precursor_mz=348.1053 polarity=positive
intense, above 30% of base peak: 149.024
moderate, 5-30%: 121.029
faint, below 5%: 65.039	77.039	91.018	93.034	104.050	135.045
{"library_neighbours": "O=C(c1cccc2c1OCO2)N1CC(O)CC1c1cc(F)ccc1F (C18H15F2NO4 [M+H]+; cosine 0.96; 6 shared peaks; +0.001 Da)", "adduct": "[M+H]+", "formula": "C18H15F2NO4", "precursor_ion": "C18H16F2NO4+", "fragments": "121.029 C7H5O2+", "smiles": "O=C(c1cccc2c1OCO2)N1CC(O)CC1c1ccc(F)c(F)c1", "instrument": "Bruker timsTOF Pro 2", "collision_energy": "60 eV", "ccs": "177.1"}
